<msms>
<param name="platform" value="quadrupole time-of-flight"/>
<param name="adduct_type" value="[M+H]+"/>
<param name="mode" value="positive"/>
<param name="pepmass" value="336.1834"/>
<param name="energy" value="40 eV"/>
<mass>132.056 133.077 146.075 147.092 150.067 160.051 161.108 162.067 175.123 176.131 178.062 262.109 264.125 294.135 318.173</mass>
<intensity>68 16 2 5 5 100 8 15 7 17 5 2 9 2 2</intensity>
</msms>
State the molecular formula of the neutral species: C19H21N5O
Does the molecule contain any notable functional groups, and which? amide; aniline nitrogen; benzene ring; pyridine; imidazole
Predicted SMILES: Cn1cnc2c(C(=O)N3c4ccccc4N(C)CCC3C)ccnc21
